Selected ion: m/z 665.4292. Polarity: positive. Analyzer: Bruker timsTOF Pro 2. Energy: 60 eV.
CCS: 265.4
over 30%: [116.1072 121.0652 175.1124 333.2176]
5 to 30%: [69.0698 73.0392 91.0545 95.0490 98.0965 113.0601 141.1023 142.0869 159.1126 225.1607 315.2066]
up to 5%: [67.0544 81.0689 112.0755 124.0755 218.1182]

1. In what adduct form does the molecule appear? [2M+H]+
2. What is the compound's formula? C19H28N2O3
3. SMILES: N1(C(=O)NCC2(c3ccccc3OC)CCC2)CC(C(C)(C)O)C1
